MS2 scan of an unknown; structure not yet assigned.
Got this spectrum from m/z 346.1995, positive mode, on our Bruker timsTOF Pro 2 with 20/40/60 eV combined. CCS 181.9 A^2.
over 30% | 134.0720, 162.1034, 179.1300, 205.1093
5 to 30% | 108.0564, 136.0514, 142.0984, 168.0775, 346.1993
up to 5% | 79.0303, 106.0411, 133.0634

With [M+H]+ as the ion type, we get M = 346.1995 - 1.0073 = 345.1922.
Mass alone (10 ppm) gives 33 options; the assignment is C16H23N7O2, error +2.6 ppm, RDBE 9.
Going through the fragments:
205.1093 C10H13N4O+, loss of C6H11N3O
179.1300 C9H15N4+, loss of C7H9N3O2
168.0775 C7H10N3O2+, loss of C9H14N4
162.1034 C9H12N3+, loss of C7H12N4O2
142.0984 C6H12N3O+, loss of C10H12N4O
136.0514 C6H6N3O+, loss of C10H18N4O
134.0720 C7H8N3+, loss of C9H16N4O2
108.0564 C5H6N3+, loss of C11H18N4O2
Fragmentation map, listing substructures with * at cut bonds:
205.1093 *C(=O)NC1CCCN(c2ncccn2)C1
179.1300 *NC1CCCN(c2ncccn2)C1
168.0775 *C(=O)Nc1cnn(CCOC)c1
162.1034 *C1CCCN(c2ncccn2)C1
The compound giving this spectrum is 3-[1-(2-methoxyethyl)-1H-pyrazol-4-yl]-1-[1-(pyrimidin-2-yl)piperidin-3-yl]urea, C16H23N7O2, SMILES COCCn1cc(NC(=O)NC2CCCN(c3ncccn3)C2)cn1.
Spatial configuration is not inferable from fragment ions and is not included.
